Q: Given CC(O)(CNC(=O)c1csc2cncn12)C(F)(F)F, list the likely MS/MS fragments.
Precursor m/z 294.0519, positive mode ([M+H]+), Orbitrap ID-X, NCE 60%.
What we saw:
m/z 98.0056 intensidad 100, m/z 143.0034 intensidad 73, m/z 95.9899 intensidad 52, m/z 124.0087 intensidad 39 "C5H4N2S+", m/z 123.0009 intensidad 35 "C5H3N2S+", m/z 100.0087 intensidad 28, m/z 154.0195 intensidad 26, m/z 150.9959 intensidad 17 "C6H3N2OS+"
